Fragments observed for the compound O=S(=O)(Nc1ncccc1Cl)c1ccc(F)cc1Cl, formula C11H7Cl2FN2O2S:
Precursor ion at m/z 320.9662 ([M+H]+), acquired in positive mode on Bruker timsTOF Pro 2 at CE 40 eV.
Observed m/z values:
**big peaks (>30%)** 128.0140
**mid-size peaks (5-30%)** 93.0453, 101.0033, 128.9909, 144.9856, 220.0201
**small peaks (<5%)** 99.9954, 127.0063, 156.9972, 192.9524, 254.9891
Collision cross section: 159.2
